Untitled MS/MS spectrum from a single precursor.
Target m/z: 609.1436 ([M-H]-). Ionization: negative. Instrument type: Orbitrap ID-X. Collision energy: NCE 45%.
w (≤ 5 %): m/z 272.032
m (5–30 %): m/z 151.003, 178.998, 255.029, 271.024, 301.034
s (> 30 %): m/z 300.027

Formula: C27H30O16
Smiles: Oc1ccc(-c2oc3cc(O)cc(O)c3c(=O)c2OC2OC(COC3OC(C)C(O)C(O)C3O)C(O)C(O)C2O)cc1O
Name: RUTIN
